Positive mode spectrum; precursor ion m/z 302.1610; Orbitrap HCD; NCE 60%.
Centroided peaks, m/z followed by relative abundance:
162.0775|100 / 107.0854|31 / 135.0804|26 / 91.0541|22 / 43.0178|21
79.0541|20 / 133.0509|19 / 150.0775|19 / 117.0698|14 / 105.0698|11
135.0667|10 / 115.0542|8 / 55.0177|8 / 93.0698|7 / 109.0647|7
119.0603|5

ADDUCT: [M+H]+
NEUTRAL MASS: 301.1539
CANDIDATE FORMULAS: C15H19N5O2 (-0.5 ppm), C7H21ClFN9O (-1.5 ppm), C14H23NO6 (+3.9 ppm), C12H20FN5O3 (-4.3 ppm); 12 CHNOPSFCl formulas within 5 ppm
FORMULA: C15H19N5O2
FRAGMENTS: 162.0775 C7H8N5+; 150.0775 C6H8N5+; 135.0804 C9H11O+; 133.0509 C6H5N4+; 107.0854 C8H11+; 91.0541 C7H7+; 79.0541 C6H7+; 43.0178 C2H3O+
SMILES: Cc1cc(C(O)CCNc2ncnc3c2ncn3C)c(C)o1
